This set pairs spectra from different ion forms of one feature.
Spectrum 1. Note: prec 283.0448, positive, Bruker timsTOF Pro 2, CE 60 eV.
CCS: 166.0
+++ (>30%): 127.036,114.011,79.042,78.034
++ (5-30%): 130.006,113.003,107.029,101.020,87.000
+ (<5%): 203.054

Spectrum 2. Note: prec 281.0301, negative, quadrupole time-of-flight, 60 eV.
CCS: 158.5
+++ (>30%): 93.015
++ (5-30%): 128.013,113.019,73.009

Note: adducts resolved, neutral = 282.0375 from 283.0448 as [M+H]+; 282.0374 from 281.0301 as [M-H]-.
FORMULA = C13H9ClF2N2O
FRAGMENTS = from the [M+H]+ precursor, 127.036 C7H5F2+; 114.011 C5H5ClN+; 107.029 C7H4F+; 79.042 C5H5N+; 78.034 C5H4N+
SMILES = O=C(NCc1ccc(F)cc1F)c1ccncc1Cl
